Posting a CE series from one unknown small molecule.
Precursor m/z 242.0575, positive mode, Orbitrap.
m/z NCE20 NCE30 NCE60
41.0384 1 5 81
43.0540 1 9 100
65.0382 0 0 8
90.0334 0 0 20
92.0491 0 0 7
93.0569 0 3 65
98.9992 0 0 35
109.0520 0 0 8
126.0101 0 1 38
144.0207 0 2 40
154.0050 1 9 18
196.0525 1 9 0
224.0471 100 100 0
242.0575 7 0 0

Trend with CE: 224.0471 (C11H11ClNO2+) dominant early, 43.0540 (C3H7+) dominant late.
By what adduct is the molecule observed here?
[M+H]+
MS2 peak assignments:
224.0471 C11H11ClNO2+; 154.0050 C7H5ClNO+; 144.0207 C6H7ClNO+; 126.0101 C6H5ClN+; 93.0569 C6H7N+; 90.0334 C6H4N+; 43.0540 C3H7+; 41.0384 C3H5+
Anyone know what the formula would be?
C11H12ClNO3
Inferred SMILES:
CC(C)C(=O)Nc1ccc(Cl)c(C(=O)O)c1
So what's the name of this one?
2-chloro-5-(2-methylpropanamido)benzoic acid
